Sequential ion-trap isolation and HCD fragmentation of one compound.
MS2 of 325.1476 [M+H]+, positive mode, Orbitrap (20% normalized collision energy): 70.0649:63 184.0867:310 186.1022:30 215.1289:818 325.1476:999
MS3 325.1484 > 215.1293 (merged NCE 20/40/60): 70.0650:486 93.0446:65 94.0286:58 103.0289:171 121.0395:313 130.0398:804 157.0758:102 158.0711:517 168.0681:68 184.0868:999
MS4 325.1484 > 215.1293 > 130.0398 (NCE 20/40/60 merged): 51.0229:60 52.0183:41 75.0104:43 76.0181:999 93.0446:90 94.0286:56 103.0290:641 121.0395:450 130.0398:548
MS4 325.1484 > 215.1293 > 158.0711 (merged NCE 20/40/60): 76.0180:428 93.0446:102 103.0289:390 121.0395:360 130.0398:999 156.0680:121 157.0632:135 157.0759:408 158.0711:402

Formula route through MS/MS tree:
C18H21N4S+ -(C6H6S)-> C12H15N4+ -(C5H11N)-> C7H4N3+
C18H21N4S+ -(C6H6S)-> C12H15N4+ -(C3H7N)-> C9H8N3+
FORMULA	C18H20N4S
SMILES	N#Cc1ncccc1N1CCC(N2CCc3sccc3C2)CC1
